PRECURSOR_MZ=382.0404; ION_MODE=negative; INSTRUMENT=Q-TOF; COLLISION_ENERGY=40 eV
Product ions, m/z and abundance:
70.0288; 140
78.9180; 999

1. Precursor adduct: [M+HCOO]-
2. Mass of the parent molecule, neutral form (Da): 337.0426
3. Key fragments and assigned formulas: 78.9180 Br-, 70.0288 C3H4NO-
4. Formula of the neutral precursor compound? C14H16BrN3O2
5. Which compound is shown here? 1-[1-(2-bromophenyl)ethyl]-3-(3,5-dimethyl-1,2-oxazol-4-yl)urea
6. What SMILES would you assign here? Cc1noc(C)c1NC(=O)NC(C)c1ccccc1Br
